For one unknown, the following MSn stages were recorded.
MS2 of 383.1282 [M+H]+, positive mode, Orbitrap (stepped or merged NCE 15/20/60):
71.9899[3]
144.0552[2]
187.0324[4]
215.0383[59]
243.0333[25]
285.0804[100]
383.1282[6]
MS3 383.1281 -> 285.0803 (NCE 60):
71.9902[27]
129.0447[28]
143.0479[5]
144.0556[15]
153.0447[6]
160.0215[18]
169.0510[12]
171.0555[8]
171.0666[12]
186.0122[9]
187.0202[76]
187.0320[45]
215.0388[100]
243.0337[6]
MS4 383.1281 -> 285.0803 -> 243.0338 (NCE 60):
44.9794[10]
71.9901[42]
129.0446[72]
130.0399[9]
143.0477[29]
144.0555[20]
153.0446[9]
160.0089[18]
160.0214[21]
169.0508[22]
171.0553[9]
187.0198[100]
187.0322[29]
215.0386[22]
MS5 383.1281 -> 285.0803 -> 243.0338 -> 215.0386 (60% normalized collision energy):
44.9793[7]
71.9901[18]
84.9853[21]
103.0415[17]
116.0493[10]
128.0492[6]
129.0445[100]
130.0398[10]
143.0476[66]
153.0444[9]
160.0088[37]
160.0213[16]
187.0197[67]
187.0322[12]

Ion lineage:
C18H19N6O2S+ -(C4H6N2O)-> C14H13N4OS+ -(C3H6)-> C11H7N4OS+ -(CO)-> C10H7N4S+
- Molecular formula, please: C18H18N6O2S
- Structural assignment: Cc1cc(NC(=O)CSc2nnc3c4ccccc4n(C(C)C)c3n2)no1
